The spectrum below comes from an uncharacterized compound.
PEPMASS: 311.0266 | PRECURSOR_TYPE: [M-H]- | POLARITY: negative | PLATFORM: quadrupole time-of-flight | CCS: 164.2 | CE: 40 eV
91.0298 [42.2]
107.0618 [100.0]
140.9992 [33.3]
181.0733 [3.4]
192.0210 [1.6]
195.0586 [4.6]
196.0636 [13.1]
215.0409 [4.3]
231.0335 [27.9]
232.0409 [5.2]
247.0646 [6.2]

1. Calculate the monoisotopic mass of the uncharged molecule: 312.0335
2. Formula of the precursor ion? C13H12ClN2O3S-
3. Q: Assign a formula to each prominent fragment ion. 107.0618 C6H7N2-; 91.0298 C5H3N2-
4. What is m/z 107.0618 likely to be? C6H7N2-
5. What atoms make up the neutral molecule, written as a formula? C13H13ClN2O3S
6. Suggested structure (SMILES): COc1ccc(Cl)cc1S(=O)(=O)Nc1cccc(C)n1
